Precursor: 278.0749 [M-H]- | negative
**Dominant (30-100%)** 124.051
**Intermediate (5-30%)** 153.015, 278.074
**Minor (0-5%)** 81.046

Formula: C13H11F2N3O2
Fragments: 153.015 C8H3F2O-; 124.051 C5H6N3O-
Rdbe: 9
Groups: amide; benzene ring; pyrimidine; aryl fluoride
Smiles: Cc1cc(NC(=O)Cc2ccc(F)c(F)c2)nc(=O)[nH]1
Instrument: Bruker timsTOF Pro 2
Collision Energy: 20 eV
Ccs: 163.6
